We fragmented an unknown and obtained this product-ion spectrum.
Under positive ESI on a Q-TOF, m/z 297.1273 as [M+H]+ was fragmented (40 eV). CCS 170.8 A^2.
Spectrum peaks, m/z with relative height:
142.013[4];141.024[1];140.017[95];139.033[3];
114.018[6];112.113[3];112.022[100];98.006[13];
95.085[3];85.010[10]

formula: C14H20N2O3S
smiles: CC1CCC(NC(=O)CCc2cscn2)(C(=O)O)CC1
